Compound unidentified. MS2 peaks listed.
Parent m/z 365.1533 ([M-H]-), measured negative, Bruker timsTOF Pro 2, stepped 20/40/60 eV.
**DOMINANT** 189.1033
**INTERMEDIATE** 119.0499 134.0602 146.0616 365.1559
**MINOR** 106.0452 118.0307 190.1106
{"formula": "C16H20F2N6O2", "smiles": "O=C(Cn1cnnn1)N1CCN(Cc2ccc(OCC(F)F)cc2)CC1"}
